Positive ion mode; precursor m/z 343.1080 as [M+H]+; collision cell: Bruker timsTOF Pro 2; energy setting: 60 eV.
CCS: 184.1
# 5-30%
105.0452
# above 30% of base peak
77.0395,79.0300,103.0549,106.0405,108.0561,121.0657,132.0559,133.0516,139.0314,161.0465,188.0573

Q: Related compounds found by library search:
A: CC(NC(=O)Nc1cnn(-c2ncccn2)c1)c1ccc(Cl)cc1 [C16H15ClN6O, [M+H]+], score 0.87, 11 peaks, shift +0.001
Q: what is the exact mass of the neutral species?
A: 342.0996
Q: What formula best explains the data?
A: C16H15ClN6O
Q: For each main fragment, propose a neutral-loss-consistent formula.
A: 188.0573 C8H6N5O+, 139.0314 C8H8Cl+, 103.0549 C8H7+, 77.0395 C6H5+
Q: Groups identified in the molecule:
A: urea; benzene ring; pyrazole; pyrimidine; aryl chloride
Q: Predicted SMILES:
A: Cc1ccc(Cl)cc1CNC(=O)Nc1cnn(-c2ncccn2)c1
